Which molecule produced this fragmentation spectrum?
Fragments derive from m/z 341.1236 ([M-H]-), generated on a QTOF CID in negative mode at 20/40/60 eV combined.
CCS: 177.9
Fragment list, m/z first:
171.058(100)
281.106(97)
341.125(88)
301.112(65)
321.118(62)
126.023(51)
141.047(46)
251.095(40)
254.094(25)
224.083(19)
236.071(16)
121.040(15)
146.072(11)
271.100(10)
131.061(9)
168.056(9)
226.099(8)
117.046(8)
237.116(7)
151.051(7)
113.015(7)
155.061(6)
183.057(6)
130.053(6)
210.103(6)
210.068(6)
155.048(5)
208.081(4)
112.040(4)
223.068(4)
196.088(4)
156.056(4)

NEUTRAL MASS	342.1304
FORMULA	C15H17F3N4O2
GROUPS	amide; tertiary amine; benzene ring; morpholine; imidazole; trifluoromethyl
SMILES	O=C(NCc1nc2ccccc2[nH]1)C1COCCN1CC(F)(F)F
